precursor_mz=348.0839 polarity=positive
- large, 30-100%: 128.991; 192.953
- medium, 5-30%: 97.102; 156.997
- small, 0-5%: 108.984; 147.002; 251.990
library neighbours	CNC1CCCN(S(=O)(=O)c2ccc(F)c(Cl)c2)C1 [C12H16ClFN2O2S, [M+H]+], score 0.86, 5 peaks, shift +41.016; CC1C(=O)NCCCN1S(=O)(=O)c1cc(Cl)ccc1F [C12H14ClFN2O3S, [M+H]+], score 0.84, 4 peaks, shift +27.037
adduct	[M+H]+
neutral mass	347.0758
formula	C15H19ClFNO3S
fragments	192.953 C6H3ClFO2S+, 156.997 C6H5O3S+, 128.991 C6H3ClF+, 97.102 C7H13+
rdbe	6
smiles	O=C(CS(=O)(=O)c1ccc(F)c(Cl)c1)NC1CCCCCC1
instrument	Bruker timsTOF Pro 2
collision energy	40 eV
ccs	181.3
